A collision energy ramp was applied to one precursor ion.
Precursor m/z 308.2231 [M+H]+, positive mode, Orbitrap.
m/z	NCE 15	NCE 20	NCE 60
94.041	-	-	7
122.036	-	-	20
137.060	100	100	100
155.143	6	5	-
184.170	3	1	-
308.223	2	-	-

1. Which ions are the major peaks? 137.060 C8H9O2+, 122.036 C7H6O2+
2. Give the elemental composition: C18H29NO3
3. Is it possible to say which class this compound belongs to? Phenols
4. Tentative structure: CCCCCCCCCC(=O)NCc1ccc(O)c(OC)c1
5. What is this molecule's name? n-vanillyldecanamide
6. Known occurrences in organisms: Capsicum annuum
